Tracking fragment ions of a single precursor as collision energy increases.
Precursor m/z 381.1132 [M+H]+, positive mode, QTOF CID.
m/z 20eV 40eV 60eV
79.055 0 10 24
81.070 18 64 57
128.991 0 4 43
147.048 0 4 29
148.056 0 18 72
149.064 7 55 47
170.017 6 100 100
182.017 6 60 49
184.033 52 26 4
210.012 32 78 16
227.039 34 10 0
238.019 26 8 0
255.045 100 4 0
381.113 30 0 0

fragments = 238.019 C10H6ClFN3O+, 128.991 C6H3ClF+, 81.070 C6H9+, 79.055 C6H7+
formula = C17H18ClFN4O3
smiles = Cc1c(C(=O)NC2CCC(C(=O)O)CC2)nnn1-c1ccc(F)c(Cl)c1
